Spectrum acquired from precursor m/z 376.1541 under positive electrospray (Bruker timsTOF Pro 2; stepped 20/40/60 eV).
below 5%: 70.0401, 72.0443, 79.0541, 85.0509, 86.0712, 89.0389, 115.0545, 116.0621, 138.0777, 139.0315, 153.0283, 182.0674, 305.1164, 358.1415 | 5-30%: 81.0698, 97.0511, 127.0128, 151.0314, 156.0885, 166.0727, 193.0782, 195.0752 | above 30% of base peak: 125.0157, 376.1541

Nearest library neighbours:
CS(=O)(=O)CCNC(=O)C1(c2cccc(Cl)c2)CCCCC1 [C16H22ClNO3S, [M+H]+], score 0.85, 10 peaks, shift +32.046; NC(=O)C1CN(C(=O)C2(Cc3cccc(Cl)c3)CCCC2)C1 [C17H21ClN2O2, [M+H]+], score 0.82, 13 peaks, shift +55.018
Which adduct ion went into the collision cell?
[M+H]+
Neutral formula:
C18H22ClN5O2
Main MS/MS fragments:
193.0782 C12H14Cl+, 156.0885 C5H10N5O+, 125.0157 C7H6Cl+, 97.0511 C3H5N4+, 81.0698 C6H9+
Any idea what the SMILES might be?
CNC(=O)Cn1cnc(NC(=O)C2(c3cccc(Cl)c3)CCCCC2)n1
